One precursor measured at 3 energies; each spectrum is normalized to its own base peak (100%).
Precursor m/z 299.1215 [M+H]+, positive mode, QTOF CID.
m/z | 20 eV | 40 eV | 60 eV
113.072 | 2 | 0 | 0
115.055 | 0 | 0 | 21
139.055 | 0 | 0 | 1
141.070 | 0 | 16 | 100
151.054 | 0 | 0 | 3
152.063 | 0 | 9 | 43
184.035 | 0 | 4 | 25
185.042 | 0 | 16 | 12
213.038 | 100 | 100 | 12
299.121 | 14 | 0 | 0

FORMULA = C17H18N2OS
SMILES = NC1CCN(C(=O)c2cc3c(s2)-c2ccccc2CC3)C1
